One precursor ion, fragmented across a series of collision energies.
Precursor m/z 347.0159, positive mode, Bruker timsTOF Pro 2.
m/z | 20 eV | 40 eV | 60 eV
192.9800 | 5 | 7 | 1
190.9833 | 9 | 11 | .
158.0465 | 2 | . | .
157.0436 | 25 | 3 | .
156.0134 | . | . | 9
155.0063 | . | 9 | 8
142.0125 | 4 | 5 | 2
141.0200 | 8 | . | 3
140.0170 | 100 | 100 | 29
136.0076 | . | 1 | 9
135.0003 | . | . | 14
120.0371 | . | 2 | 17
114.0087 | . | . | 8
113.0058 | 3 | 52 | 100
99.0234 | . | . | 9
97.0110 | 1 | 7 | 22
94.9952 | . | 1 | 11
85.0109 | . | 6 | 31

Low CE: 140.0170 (C6H6NOS+) most intense. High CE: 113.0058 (C5H5OS+) most intense.
Question: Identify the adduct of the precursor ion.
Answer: [M+H]+
Question: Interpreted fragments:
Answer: 157.0436 C6H9N2OS+; 140.0170 C6H6NOS+; 120.0371 C8H5F+; 113.0058 C5H5OS+; 97.0110 C5H5S+; 94.9952 C5H3S+; 85.0109 C4H5S+
Question: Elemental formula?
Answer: C14H13Cl2FN2OS
Question: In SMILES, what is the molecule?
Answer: CC(NCc1cc(C(N)=O)cs1)c1cc(F)c(Cl)cc1Cl
Question: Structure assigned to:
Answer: 5-({[1-(2,4-dichloro-5-fluorophenyl)ethyl]amino}methyl)thiophene-3-carboxamide
